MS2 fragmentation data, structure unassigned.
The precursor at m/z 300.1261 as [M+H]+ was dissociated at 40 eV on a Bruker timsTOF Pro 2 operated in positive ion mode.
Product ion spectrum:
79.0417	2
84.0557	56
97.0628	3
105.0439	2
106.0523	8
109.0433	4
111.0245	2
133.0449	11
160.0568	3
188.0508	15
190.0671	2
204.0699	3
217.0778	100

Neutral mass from [M+H]+: 300.1261 - 1.0073 = 299.1188 Da.
30 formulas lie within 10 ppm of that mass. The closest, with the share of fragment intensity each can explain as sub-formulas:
C15H14FN5O +2.0 ppm, 100%
C8H22N5O3PS +2.4 ppm, 99%
C10H17N7O2S +8.0 ppm, 98%
Formula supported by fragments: C15H14FN5O, +2.0 ppm, RDBE 11.
My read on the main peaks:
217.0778 C12H10FN2O+, loss of C3H5N3
188.0508 C11H7FNO+, loss of C4H8N4
109.0433 C7H6F+, loss of C8H9N5O; fluorobenzyl
84.0557 C3H6N3+, loss of C12H9FN2O
Possible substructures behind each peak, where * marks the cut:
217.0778 *CNc1ccc(Oc2ccc(F)cc2)cn1
188.0508 *c1ccc(Oc2ccc(F)cc2)cn1
84.0557 *c1cnnn1C
With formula C15H14FN5O, the structure that explains the spectrum is Cn1nncc1CNc1ccc(Oc2ccc(F)cc2)cn1.
